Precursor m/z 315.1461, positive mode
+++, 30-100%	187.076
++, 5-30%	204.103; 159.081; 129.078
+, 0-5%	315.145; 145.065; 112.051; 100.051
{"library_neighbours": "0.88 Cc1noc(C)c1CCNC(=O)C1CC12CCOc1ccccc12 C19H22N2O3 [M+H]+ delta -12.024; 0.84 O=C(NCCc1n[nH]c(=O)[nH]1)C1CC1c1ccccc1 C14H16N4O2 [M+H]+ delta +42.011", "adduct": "[M+H]+", "formula": "C16H18N4O3", "smiles": "Nc1noc(CCNC(=O)C2CC23CCOc2ccccc23)n1", "instrument": "Bruker timsTOF Pro 2", "collision_energy": "20 eV"}
